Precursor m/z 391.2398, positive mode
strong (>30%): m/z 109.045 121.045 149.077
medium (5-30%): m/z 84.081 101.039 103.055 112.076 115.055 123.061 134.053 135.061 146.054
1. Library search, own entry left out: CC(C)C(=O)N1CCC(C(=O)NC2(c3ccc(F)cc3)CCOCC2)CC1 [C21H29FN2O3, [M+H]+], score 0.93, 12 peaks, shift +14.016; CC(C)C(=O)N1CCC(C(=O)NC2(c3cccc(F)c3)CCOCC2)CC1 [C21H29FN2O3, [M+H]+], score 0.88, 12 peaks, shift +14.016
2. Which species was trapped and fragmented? [M+H]+
3. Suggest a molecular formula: C22H31FN2O3
4. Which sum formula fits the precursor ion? C22H32FN2O3+
5. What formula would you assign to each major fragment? 149.077 C10H10F+; 135.061 C9H8F+; 123.061 C8H8F+; 121.045 C8H6F+; 109.045 C7H6F+
6. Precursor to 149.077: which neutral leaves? C12H22N2O3
7. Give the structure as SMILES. CC(C)(C)C(=O)N1CCCC(C(=O)NC2(c3ccc(F)cc3)CCOCC2)C1
8. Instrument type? Bruker timsTOF Pro 2
9. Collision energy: 60 eV
10. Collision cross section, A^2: 190.0
